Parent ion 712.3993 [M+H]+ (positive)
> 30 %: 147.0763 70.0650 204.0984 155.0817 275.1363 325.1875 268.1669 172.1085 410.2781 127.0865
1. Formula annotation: C31H53N9O10
2. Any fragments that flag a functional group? 70.0650 = pyrrolinium (proline/pyrrolidine immonium)
3. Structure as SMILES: CCC(C)C(NC(=O)CNC(=O)C(CC(C)C)NC(=O)C1CCCN1C(=O)CN)C(=O)NC(C)C(=O)NCC(=O)NC(CCC(N)=O)C(=O)O
4. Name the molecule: Gplgiagq
5. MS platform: Orbitrap ID-X
6. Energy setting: 30% (normalized)
